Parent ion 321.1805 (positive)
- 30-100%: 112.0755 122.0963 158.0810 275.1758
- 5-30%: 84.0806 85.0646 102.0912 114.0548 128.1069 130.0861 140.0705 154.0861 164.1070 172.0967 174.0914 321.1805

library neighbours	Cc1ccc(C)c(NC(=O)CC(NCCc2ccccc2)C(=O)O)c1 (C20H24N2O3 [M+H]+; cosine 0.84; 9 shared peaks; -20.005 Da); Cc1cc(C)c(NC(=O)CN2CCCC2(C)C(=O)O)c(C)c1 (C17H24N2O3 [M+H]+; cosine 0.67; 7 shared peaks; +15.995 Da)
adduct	[M+H]+
neutral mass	320.1736
candidate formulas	C17H24N2O4 (-1.2 ppm), C12H25ClN6O2 (+1.5 ppm), C18H25FN2S (+3.0 ppm), C10H24N8O2S (-3.3 ppm), C10H21F5N6 (-4.9 ppm); 14 CHNOPSFCl formulas within 5 ppm
formula	C17H24N2O4
precursor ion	C17H25N2O4+
neutral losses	CH2O2 (formic acid (or H2O + CO)) to 275.1758
smiles	CCc1ccccc1NC(=O)CC(NCC1CCCO1)C(=O)O
instrument	Orbitrap ID-X
collision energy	30% (normalized)
